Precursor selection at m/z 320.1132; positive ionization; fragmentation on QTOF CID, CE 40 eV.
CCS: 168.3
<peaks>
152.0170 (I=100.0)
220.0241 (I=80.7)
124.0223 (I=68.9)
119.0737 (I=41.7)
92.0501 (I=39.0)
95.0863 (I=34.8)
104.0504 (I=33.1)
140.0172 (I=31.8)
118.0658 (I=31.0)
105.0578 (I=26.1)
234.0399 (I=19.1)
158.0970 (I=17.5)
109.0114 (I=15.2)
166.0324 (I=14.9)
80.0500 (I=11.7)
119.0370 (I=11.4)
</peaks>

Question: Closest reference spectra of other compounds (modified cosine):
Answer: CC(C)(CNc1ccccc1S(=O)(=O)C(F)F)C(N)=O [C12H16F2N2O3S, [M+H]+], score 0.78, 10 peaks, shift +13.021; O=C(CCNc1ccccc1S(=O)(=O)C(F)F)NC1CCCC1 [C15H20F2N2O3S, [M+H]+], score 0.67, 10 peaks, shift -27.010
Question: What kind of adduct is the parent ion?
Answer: [M+H]+
Question: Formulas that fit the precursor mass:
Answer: C9H17N7O4S (-1.1 ppm), C14H19F2NO3S (+1.7 ppm), C12H16F3N5S (-6.0 ppm), C9H22FN3O4S2 (+7.4 ppm), C11H21Cl2F2N3O (+9.2 ppm); 55 CHNOPSFCl formulas within 10 ppm
Question: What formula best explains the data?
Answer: C14H19F2NO3S
Question: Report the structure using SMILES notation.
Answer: O=S(=O)(c1ccccc1NCC(O)C1CCCC1)C(F)F
